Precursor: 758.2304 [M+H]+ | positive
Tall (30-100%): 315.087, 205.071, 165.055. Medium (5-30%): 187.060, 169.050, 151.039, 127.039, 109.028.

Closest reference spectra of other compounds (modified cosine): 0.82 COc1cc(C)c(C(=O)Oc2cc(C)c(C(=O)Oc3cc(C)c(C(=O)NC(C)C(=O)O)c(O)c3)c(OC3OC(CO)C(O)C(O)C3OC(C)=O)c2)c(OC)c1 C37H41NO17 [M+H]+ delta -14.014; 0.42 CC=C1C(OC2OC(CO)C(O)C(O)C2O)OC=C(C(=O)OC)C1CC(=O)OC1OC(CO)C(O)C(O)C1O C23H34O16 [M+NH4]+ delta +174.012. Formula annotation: C36H39NO17. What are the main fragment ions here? 315.087 C17H15O6+, 205.071 C8H13O6+, 187.060 C8H11O5+, 165.055 C9H9O3+, 109.028 C6H5O2+. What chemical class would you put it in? Tannins / Hydrolyzable tannins. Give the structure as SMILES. COc1cc(C)c(C(=O)Oc2cc(C)c(C(=O)Oc3cc(C)c(C(=O)NC(C)C(=O)O)c(O)c3)c(OC3OC(CO)C(O)C(O)C3OC(C)=O)c2)c(O)c1. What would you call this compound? Amidepsine I. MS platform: Orbitrap ID-X. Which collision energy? 15% (normalized).
